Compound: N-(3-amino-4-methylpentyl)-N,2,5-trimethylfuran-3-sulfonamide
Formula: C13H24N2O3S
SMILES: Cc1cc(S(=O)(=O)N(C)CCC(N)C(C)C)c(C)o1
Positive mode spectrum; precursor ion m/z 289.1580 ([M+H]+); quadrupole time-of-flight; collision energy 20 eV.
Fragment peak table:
strong (>30%): 83.0859 159.0121 202.0540 289.1581
medium (5-30%): 98.0971 112.1132 190.0538 204.0506 272.1316
weak (<5%): 100.1130 161.0068
Collision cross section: 168.7
